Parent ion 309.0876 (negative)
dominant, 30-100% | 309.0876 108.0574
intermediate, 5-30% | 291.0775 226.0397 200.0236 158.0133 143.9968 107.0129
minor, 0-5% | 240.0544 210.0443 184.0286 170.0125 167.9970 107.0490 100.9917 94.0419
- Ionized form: [M-H]-
- Best-fit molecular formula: C12H15ClN6O2
- Exercise: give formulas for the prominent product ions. 200.0236 C7H7ClN3O2-, 158.0133 C5H5ClN3O-, 108.0574 C5H6N3-
- Which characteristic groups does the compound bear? methoxy, pyrimidine, aryl chloride
- Annotated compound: 5-chloro-2-methoxy-N-{[(2R,5S)-5-(1H-1,2,4-triazol-5-yl)oxolan-2-yl]methyl}pyrimidin-4-amine
- Propose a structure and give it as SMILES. COc1ncc(Cl)c(NCC2CCC(c3ncn[nH]3)O2)n1
- Which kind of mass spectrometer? Bruker timsTOF Pro 2
- CE: stepped 20/40/60 eV
- Collision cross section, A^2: 167.8
